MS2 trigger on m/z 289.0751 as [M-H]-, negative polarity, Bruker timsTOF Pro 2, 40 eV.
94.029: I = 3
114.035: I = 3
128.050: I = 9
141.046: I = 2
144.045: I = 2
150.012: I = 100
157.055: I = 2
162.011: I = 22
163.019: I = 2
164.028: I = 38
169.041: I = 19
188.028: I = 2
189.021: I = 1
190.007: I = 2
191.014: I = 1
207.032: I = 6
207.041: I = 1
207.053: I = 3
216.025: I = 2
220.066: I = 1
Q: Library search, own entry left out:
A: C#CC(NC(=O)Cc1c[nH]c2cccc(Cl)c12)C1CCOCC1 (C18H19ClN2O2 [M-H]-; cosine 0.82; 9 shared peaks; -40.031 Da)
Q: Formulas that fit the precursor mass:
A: C15H15ClN2O2 (+0.6 ppm), C10H21ClFO4P (-9.0 ppm), C11H21Cl2FO3 (-9.7 ppm); 52 CHNOPSFCl formulas within 10 ppm
Q: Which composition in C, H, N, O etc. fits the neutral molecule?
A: C15H15ClN2O2
Q: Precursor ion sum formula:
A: C15H14ClN2O2-
Q: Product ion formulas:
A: 164.028 C9H7ClN-, 162.011 C9H5ClN-, 150.012 C8H5ClN-
Q: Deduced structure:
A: C#CC(COC)NC(=O)Cc1c[nH]c2cccc(Cl)c12
